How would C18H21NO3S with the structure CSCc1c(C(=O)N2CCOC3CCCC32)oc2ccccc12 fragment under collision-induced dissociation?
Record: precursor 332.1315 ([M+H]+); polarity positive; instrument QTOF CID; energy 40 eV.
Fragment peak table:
103.054:3[C8H7+] 124.076:3[C7H10NO+] 125.084:4[C7H11NO+] 131.050:9[C9H7O+] 159.045:100[C10H7O2+] 177.037:3[C10H9OS+] 200.071:4[C12H10NO2+] 284.128:8[C17H18NO3+]
CCS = 177.3
